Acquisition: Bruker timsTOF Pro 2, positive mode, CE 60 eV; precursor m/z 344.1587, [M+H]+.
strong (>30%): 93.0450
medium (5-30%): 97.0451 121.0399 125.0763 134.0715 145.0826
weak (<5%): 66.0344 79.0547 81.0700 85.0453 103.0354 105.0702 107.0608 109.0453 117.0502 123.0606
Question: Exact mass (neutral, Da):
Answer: 343.1508
Question: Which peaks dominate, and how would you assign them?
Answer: 145.0826 C8H11F2+; 134.0715 C7H8N3+; 125.0763 C8H10F+; 121.0399 C6H5N2O+; 93.0450 C5H5N2+
Question: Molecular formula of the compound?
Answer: C16H20F3N3O2
Question: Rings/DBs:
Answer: 7
Question: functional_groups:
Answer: amide; pyridine; trifluoromethyl
Question: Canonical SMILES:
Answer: c1(NC(=O)CC2CCC(C(F)(F)F)CC2)cccc(C(=O)NC)n1
Question: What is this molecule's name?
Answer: N-methyl-6-{2-[4-(trifluoromethyl)cyclohexyl]acetamido}pyridine-2-carboxamide
